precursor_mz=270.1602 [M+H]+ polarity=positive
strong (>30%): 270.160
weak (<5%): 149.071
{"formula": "C16H19N3O", "smiles": "Cc1ccc(NC(=O)C2CC2c2cncn2C)cc1C", "instrument": "Orbitrap ID-X", "collision_energy": "NCE 15%"}
